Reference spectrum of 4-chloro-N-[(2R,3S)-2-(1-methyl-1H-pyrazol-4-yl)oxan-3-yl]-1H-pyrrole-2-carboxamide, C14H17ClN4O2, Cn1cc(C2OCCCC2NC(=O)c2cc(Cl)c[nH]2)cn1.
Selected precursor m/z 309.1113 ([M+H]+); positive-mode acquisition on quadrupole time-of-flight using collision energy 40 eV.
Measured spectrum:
dominant (> 30 %) at m/z 95.0613 137.0722 165.1033.
intermediate (5–30 %) at m/z 100.0766 109.0770 121.0769 127.9908 147.0922 164.1191 182.1296.
minor (≤ 5 %) at m/z 109.0408 123.0563 123.0799 123.0923 135.0925.
